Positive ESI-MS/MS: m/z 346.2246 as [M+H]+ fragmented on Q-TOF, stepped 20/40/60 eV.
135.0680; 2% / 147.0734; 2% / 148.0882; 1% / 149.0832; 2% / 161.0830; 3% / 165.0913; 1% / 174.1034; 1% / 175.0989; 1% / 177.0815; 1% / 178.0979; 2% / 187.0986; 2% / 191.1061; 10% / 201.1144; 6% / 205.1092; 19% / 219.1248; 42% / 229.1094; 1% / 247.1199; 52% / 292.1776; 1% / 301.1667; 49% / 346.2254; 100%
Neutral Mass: 345.2165
Candidate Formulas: C10H29ClFN9O (+1.6 ppm), C18H27N5O2 (+2.5 ppm), C18H35NOS2 (+3.8 ppm), C12H29F2N5O4 (-4.2 ppm), C15H31N5O2S (-7.3 ppm); 18 CHNOPSFCl formulas within 10 ppm
Formula: C18H27N5O2
Fragments: 301.1667 C16H21N4O2+, 247.1199 C12H15N4O2+, 219.1248 C11H15N4O+, 205.1092 C10H13N4O+, 201.1144 C11H13N4+
Rdbe: 8
Smiles: C(C1CC(O)CN1c1cc(N2CC3(CC=CCO3)C2)ncn1)N(C)C
